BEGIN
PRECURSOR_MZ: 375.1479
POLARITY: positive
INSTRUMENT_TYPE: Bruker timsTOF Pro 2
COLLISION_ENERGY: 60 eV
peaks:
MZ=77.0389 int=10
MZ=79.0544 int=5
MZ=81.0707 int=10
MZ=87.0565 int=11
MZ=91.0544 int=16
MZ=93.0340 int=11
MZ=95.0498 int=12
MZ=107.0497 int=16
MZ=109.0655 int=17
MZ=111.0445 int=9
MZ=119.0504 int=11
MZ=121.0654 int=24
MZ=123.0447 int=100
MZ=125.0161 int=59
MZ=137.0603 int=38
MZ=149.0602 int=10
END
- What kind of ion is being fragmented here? [M+H]+
- Which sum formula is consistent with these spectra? C20H23ClN2O3
- Suggested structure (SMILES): c1cc(Cl)cc(C(C)(C)CNC(=O)N2CCOc3cc(O)ccc3C2)c1
